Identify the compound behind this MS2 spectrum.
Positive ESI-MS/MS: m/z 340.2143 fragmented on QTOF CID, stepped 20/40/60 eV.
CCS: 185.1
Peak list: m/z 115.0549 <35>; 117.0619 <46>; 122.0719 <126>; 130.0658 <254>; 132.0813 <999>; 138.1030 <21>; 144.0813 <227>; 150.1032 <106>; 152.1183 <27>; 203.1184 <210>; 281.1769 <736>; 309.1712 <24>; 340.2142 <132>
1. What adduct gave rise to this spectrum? [M+H]+
2. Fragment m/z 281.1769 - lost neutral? C2H5NO
3. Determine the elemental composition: C19H25N5O
4. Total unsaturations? 10
5. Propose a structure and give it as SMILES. CNC(=O)C1Cc2ccccc2CN1Cc1nnc(C2CCC2)n1C
